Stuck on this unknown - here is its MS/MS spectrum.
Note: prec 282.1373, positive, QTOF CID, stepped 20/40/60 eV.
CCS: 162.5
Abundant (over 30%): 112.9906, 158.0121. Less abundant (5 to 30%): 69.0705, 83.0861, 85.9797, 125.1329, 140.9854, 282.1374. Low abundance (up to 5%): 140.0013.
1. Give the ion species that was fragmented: [M+H]+
2. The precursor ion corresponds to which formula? C14H21ClN3O+
3. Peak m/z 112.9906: C4H2ClN2+
4. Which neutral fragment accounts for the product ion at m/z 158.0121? C9H16
5. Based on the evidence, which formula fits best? C14H20ClN3O
6. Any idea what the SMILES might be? CC1CC(C)(C)CCC1NC(=O)c1ncncc1Cl
7. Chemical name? 5-chloro-N-(2,4,4-trimethylcyclohexyl)pyrimidine-4-carboxamide
